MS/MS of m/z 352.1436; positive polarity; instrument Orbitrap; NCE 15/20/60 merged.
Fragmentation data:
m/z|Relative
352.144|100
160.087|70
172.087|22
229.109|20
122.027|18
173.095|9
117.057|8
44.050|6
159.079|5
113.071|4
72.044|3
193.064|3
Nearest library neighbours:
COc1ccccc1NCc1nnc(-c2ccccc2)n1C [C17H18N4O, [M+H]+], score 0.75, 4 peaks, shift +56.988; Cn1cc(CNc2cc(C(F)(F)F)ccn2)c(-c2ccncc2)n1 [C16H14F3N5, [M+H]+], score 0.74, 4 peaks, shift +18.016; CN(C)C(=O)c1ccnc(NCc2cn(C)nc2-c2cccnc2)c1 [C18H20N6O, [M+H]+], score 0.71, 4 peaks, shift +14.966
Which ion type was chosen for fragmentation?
[M+H]+
From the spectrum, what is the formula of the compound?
C15H21N5O3S
Interpreted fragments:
229.109 C12H13N4O+, 193.064 C6H13N2O3S+, 172.087 C10H10N3+, 160.087 C9H10N3+, 122.027 C3H8NO2S+, 113.071 C5H9N2O+, 72.044 C3H6NO+, 44.050 C2H6N+
In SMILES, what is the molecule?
Cc1cc(-c2ccncc2)nn1CCNC(=O)CN(C)S(C)(=O)=O
